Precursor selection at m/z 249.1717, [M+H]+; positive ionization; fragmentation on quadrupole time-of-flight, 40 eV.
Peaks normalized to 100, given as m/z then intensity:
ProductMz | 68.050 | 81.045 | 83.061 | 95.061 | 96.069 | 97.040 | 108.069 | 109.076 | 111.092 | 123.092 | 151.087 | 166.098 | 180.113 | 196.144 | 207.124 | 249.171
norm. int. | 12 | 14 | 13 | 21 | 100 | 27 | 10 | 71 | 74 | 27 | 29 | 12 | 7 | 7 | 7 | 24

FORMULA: C13H20N4O
GROUPS: amide, nitrile, imidazole
SMILES: CCN(CCC#N)C(=O)Cn1ccnc1C(C)C
NAME: N-(2-cyanoethyl)-N-ethyl-2-[2-(propan-2-yl)-1H-imidazol-1-yl]acetamide
